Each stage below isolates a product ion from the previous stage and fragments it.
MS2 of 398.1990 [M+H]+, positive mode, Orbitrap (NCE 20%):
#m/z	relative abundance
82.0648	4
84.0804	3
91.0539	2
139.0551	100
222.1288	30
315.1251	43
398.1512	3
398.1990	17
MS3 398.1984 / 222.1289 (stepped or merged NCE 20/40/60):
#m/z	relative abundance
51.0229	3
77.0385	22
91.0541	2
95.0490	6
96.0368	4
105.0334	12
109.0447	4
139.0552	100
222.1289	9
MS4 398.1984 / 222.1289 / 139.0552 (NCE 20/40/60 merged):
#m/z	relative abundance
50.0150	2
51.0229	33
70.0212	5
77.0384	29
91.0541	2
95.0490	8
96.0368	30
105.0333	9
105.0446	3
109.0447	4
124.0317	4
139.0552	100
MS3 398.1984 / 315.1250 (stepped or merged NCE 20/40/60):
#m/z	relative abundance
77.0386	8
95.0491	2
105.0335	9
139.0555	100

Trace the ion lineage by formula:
C21H25FN5O2+, minus C8H8N4O gives C13H17FNO+, minus C5H9N gives C8H8FO+
What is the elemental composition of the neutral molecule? C21H24FN5O2
Best-matching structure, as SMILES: COc1ccc(CN2CCC(Oc3ncc(-c4cnn(C)c4)cn3)CC2)cc1F
What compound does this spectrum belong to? 2-({1-[(3-fluoro-4-methoxyphenyl)methyl]piperidin-4-yl}oxy)-5-(1-methyl-1H-pyrazol-4-yl)pyrimidine
